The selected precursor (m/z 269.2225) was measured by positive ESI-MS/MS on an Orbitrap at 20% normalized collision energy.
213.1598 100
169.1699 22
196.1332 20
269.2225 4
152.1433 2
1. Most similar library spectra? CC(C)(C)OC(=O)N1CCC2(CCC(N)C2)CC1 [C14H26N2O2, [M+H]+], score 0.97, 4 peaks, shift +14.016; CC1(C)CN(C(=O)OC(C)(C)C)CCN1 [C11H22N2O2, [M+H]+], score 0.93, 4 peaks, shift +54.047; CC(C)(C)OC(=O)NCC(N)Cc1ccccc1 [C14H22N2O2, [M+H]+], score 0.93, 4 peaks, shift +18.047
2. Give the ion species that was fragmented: [M+H]+
3. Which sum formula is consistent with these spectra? C15H28N2O2
4. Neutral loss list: C4H8 (butene) to 213.1598, C5H8O2 (a Boc group, as isobutene + CO2) to 169.1699
5. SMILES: CC(C)(C)OC(=O)N1CCCC2(CCCC(N)C2)C1
6. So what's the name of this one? tert-Butyl 8-amino-2-azaspiro[5.5]undecane-2-carboxylate
